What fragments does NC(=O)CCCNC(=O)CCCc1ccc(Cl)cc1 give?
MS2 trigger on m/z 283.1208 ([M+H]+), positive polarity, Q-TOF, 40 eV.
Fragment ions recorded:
# minor (<5%)
69.0335 [C4H5O+] / 85.0762 [C4H9N2+] / 163.0313 [C10H8Cl+]
# moderate (5-30%)
127.0545 [C10H7+] / 128.0628 [C10H8+] / 181.0420 [C10H10ClO+]
# major (>30%)
86.0603 [C4H8NO+] / 125.0158 [C7H6Cl+]
CCS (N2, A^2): 160.2
